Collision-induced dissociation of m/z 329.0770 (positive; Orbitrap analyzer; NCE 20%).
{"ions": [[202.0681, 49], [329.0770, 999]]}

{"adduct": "[M+H]+", "formula": "C17H16N2OS2", "rdbe": "11", "smiles": "c1cccc(-c2nc(C)c(CNC(=O)c3ccsc3)s2)c1C"}
